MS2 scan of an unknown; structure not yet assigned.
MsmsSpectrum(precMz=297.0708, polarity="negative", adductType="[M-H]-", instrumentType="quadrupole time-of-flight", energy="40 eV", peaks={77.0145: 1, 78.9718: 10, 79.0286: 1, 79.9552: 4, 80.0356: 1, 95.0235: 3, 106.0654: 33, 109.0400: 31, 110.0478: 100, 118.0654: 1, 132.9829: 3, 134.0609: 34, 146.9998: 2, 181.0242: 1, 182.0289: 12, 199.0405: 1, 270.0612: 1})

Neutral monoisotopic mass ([M-H]-): 297.0708 + 1.0073 = 298.0781 Da
Formula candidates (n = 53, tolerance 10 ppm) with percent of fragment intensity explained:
C8H16ClFN6OS +0.6 ppm, 97%
C7H16FN6O2PS +1.2 ppm, 98%
C13H15FN2O3S -2.2 ppm, 98%
C10H16F2N2O4S -6.1 ppm, 98%
Coverage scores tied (C13H15FN2O3S, C10H16F2N2O4S); formula set to C13H15FN2O3S (-2.2 ppm, RDBE 7).
Annotated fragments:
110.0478 C5H6N2O-, loss of C8H8FO2S
109.0400 C5H5N2O-, loss of C8H9FO2S
95.0235 C4H3N2O-, loss of C9H11FO2S
78.9718 HNO2S-, loss of C13H13FNO
Structure: Cc1ccc(CS(=O)(=O)Nc2onc(C)c2C)c(F)c1 (C13H15FN2O3S).
